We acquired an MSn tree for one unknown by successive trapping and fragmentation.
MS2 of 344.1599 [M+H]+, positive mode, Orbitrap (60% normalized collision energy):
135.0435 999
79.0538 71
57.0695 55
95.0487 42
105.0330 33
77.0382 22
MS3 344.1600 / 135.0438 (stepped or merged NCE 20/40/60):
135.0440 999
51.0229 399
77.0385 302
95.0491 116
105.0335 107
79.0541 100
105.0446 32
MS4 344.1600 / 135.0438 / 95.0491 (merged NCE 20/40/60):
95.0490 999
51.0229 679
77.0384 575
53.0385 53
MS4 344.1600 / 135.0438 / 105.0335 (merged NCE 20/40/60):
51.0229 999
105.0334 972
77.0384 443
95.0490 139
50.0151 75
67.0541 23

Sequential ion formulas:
C18H22N3O4+, minus C10H15N3O2 gives C8H7O2+, minus C2O gives C6H7O+
C18H22N3O4+, minus C10H15N3O2 gives C8H7O2+, minus CH2O gives C7H5O+
formula	C18H21N3O4
smiles	CC(C)(C)c1noc(C2CC(=O)N(Cc3ccc4c(c3)OCO4)C2)n1
